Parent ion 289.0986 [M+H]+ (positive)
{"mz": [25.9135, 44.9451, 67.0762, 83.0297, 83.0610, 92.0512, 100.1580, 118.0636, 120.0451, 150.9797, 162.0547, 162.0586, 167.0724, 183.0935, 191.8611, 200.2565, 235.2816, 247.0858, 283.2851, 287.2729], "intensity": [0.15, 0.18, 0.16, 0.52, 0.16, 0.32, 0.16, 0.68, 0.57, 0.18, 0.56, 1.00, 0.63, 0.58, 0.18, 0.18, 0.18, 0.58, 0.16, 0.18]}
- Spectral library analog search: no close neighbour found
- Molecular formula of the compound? C15H13FN2O3
- The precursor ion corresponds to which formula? C15H14FN2O3+
- Which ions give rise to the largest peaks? 247.0858 C13H12FN2O2+, 162.0547 C9H8NO2+, 118.0636 C8H8N+
- Moieties: amide; phenol; benzene ring; aryl fluoride
- Structure, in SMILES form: CC(=O)Nc1ccc(C(=O)Nc2ccc(O)cc2F)cc1
- MS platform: Bruker timsTOF Pro 2
- CE: 20/40/60 eV combined
- CCS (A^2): 195.0
